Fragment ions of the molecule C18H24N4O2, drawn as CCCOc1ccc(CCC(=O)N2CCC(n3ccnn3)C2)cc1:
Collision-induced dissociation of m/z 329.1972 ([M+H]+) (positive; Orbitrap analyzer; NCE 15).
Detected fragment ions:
strong (>30%): 139.097 329.197
medium (5-30%): 70.065 149.096
weak (<5%): 111.091
